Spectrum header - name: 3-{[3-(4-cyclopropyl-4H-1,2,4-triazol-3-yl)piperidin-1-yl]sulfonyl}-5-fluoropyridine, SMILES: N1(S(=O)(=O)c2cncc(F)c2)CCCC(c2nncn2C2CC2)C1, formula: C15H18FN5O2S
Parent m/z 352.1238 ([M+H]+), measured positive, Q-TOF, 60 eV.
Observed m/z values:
(82.0656,0.33)
(96.0559,0.34)
(108.0561,0.30)
(110.0718,0.38)
(120.0560,0.32)
(122.0717,0.45)
(134.0715,0.25)
(136.0873,1.00)
CCS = 177.6
